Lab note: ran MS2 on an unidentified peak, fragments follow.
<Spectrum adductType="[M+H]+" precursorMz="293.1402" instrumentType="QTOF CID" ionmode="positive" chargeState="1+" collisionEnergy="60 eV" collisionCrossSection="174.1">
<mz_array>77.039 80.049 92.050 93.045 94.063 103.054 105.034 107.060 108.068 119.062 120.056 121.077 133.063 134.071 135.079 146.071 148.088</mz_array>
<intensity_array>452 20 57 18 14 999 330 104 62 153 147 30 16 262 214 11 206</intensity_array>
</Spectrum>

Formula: C17H16N4O
Structure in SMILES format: c1ccc(-c2cnc(CN3CCc4cncnc4C3)o2)cc1
